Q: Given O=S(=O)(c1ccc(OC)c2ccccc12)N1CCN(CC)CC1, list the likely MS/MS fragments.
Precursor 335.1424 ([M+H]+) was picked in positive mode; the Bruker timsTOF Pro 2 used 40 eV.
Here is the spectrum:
TALL, above 30% of base peak	72.0809	157.0653	173.0602
MEDIUM, 5-30%	84.0806	99.0917	113.1077	127.0544	142.0412	145.0650
SHORT, below 5%	70.0652	98.0838	221.0270
Collision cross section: 176.8
